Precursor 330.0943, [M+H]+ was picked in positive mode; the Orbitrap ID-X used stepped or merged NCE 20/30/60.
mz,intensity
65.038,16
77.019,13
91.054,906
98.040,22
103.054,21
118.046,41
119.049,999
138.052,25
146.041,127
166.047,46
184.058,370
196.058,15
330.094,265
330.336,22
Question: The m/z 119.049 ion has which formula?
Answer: C8H7O+
Question: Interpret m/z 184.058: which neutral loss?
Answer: C9H6O2
Question: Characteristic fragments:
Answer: 91.054 = benzyl/tropylium
Question: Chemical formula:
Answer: C15H14F3NO4
Question: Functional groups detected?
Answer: carboxylic acid, amide, benzene ring, pyrrolidine, trifluoromethyl
Question: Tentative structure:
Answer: O=C(C1COc2ccccc21)N1CCC(C(=O)O)(C(F)(F)F)C1
